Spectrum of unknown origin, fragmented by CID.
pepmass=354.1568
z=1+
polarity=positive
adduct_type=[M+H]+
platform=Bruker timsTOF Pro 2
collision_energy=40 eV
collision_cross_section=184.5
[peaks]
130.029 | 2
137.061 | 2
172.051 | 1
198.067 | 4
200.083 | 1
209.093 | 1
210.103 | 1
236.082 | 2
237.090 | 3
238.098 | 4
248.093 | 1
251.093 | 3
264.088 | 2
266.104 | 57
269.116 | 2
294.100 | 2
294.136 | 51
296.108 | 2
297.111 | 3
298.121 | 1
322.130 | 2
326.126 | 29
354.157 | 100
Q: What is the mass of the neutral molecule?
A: 353.1488
Q: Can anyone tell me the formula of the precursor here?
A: C18H20N5O3+
Q: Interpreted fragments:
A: 326.126 C16H16N5O3+, 294.136 C16H16N5O+, 266.104 C14H12N5O+
Q: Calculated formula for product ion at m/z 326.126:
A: C16H16N5O3+
Q: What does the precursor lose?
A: C2H4 (ethylene) to 326.126
Q: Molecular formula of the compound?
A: C18H19N5O3
Q: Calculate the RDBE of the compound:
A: 12
Q: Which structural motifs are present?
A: ester, methoxy, benzene ring
Q: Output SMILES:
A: CCn1nc(-c2nnc3n2CCC(C(=O)OC)C3)c2ccccc2c1=O
